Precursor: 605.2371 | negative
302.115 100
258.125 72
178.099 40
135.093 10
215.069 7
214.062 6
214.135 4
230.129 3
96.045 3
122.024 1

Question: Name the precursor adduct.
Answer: [2M-H]-
Question: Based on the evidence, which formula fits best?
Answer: C15H17N3O4
Question: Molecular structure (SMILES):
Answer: Cc1ncc(C(=O)NCc2ccc(C(=O)O)o2)c(C(C)C)n1
Question: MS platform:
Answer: Bruker timsTOF Pro 2
Question: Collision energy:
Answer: 20/40/60 eV combined
Question: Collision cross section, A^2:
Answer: 251.0
